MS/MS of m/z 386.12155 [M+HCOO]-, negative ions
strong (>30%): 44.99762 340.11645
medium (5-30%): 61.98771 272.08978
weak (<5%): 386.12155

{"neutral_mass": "341.1239", "candidate_formulas": "C17H18F3NO3 (-1.6 ppm), C9H20ClF4N5O2 (-2.4 ppm), C10H18F3N7OS (-3.6 ppm), C15H18ClF2N5 (+4.3 ppm); 32 CHNOPSFCl formulas within 5 ppm", "formula": "C17H18F3NO3", "fragments": "340.11645 C17H17F3NO3-", "smiles": "O=C(CCc1ccc(C(F)(F)F)cc1)NCC(C)(O)c1ccco1", "instrument": "Orbitrap ID-X", "collision_energy": "NCE 15"}
